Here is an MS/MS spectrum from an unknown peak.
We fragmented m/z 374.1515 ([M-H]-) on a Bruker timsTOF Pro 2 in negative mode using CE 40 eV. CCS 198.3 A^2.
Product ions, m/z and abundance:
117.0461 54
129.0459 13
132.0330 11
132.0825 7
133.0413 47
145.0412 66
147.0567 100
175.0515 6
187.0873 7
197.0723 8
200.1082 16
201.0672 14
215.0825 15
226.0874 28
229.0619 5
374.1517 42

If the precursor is [M-H]-, then M = 374.1515 + 1.0073 = 375.1588 Da.
Note: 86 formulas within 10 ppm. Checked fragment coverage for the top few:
C15H21N9OS -0.5 ppm, 100%
C22H21N3O3 +1.3 ppm, 100%
C19H22FN3O4 -1.8 ppm, 100%
Parsimony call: C22H21N3O3 (+1.3 ppm, RDBE 14) beats C15H21N9OS, which covers the fragments equally but needs more heteroatom kinds.
The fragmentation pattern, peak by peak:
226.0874 C14H12NO2-, loss of C8H8N2O
215.0825 C12H11N2O2-, loss of C10H9NO
201.0672 C11H9N2O2-, loss of C11H11NO
200.1082 C13H14NO-, loss of C9H6N2O2
147.0567 C8H7N2O-, loss of C14H13NO2
145.0412 C8H5N2O-, loss of C14H15NO2
133.0413 C7H5N2O-, loss of C15H15NO2
129.0459 C8H5N2-, loss of C14H15NO3
117.0461 C7H5N2-, loss of C15H15NO3
Pretty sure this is O=C1CN(C(=O)C2CC(=O)N(c3ccc4c(c3)CCC4)C2)c2ccccc2N1 - formula checks out as C22H21N3O3.
